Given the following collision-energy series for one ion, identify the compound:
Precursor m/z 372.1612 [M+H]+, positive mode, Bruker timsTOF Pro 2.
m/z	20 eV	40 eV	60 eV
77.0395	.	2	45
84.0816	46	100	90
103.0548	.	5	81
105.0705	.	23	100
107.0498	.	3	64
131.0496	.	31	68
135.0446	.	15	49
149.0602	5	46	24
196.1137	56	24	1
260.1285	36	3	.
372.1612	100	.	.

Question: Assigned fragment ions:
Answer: 260.1285 C15H18NO3+, 196.1137 C11H15FNO+, 149.0602 C9H9O2+, 131.0496 C9H7O+, 84.0816 C5H10N+
Question: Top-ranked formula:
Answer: C21H22FNO4
Question: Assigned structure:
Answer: O=C(O)c1ccc(CCC(=O)N2CCC(Oc3ccc(F)cc3)CC2)cc1
